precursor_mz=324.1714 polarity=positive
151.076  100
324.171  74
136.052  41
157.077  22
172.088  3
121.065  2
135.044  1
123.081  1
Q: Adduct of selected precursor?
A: [M+H]+
Q: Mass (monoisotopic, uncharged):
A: 323.1634
Q: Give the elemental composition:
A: C19H21N3O2
Q: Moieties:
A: methoxy; secondary amine; benzene ring; imidazole
Q: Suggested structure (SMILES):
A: COc1cccc(CNCc2ccc(-n3ccnc3)cc2)c1OC
Q: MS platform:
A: Bruker timsTOF Pro 2
Q: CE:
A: 20 eV
Q: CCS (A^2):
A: 185.6
